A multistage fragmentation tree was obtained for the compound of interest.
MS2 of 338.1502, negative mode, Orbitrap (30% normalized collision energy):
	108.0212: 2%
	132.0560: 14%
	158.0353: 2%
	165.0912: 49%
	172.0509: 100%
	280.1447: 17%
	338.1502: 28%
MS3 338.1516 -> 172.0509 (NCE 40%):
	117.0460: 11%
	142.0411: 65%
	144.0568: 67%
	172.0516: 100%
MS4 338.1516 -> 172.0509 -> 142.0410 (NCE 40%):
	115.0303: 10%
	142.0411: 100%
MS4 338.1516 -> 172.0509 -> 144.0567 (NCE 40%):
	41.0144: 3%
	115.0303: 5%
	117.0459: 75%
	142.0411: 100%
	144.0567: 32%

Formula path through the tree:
C19H20N3O3- -(C10H14O2)-> C9H6N3O- -(CH2O)-> C8H4N3-
C19H20N3O3- -(C10H14O2)-> C9H6N3O- -(CO)-> C8H6N3-
How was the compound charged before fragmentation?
[M-H]-
Write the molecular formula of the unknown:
C19H21N3O3
Canonical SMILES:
C(=O)(COc1cccc(OCCCC)c1)Nc1nc2ccccc2[nH]1
